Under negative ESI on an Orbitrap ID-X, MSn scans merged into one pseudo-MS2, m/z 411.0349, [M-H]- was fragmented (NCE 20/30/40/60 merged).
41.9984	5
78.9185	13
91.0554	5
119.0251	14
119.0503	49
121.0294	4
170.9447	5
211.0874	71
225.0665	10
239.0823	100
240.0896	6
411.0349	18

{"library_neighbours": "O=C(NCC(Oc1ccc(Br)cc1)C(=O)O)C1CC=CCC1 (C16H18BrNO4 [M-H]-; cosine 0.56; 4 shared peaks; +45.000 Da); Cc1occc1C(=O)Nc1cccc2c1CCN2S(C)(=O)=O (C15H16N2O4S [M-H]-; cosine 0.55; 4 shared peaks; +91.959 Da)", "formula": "C20H17BrN2O3", "smiles": "COc1ccc(C(=O)Nc2cccnc2)cc1COc1ccccc1Br"}
